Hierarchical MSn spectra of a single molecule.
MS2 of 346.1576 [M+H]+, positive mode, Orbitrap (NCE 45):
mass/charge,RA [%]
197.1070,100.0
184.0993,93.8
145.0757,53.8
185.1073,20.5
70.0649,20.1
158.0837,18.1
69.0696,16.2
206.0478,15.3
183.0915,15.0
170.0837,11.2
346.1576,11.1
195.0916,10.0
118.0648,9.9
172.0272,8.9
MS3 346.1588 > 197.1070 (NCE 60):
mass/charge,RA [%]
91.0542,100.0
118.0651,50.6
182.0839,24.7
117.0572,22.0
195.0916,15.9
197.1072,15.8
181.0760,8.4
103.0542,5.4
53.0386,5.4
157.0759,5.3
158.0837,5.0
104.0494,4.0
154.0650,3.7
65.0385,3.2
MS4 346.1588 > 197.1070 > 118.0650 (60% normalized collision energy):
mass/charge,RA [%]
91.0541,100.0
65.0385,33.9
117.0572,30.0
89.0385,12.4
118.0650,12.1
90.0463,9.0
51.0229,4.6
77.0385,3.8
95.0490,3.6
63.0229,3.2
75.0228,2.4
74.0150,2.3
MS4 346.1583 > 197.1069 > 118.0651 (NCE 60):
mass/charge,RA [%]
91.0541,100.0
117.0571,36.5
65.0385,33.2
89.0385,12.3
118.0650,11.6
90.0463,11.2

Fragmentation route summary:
C18H24N3O2S+ -(C5H11NO2S)-> C13H13N2+
1. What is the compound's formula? C18H23N3O2S
2. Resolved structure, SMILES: O=S(=O)(CCC1CC1)N1CCCC1c1ncc(-c2ccccc2)[nH]1
